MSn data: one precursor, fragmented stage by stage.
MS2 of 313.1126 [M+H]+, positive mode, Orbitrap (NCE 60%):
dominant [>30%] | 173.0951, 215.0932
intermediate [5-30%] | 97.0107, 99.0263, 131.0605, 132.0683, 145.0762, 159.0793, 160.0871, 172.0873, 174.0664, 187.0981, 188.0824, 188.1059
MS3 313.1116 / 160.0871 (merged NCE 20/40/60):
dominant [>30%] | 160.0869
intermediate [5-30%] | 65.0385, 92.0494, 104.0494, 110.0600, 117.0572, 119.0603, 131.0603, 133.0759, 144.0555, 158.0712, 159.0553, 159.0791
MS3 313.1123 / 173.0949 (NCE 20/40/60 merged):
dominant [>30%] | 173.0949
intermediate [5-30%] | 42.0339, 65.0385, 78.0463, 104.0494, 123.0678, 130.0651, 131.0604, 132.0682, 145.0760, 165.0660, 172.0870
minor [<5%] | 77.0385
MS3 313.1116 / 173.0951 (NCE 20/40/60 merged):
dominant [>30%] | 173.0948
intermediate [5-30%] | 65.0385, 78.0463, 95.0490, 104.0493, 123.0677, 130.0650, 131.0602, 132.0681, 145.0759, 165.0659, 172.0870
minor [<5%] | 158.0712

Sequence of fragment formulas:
C16H17N4OS+, minus C7H7NOS gives C9H10N3+
C16H17N4OS+, minus C6H6NOS gives C10H11N3+
What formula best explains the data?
C16H16N4OS
Structure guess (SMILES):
Cn1cc(-c2cc(CNC(=O)Cc3cccs3)ccn2)cn1
